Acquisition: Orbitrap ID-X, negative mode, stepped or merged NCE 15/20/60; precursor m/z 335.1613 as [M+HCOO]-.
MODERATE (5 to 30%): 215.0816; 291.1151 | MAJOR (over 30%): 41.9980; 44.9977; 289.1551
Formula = C16H22N2O3
Fragments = 289.1551 C16H21N2O3-; 215.0816 C12H11N2O2-; 44.9977 CHO2-; 41.9980 CNO-
Groups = alcohol; carbamate; benzene ring; indole
Smiles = CC(C)(C)OC(=O)NC(CO)Cc1c[nH]c2ccccc12
Name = Boc-d-tryptophanol
